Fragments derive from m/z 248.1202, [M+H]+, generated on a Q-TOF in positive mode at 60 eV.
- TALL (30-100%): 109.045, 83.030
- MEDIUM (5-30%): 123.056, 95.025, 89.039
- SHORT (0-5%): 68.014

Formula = C13H14FN3O
Smiles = CCn1cnc(C(=O)NCc2ccc(F)cc2)c1
Name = 1-ethyl-N-[(4-fluorophenyl)methyl]-1H-imidazole-4-carboxamide
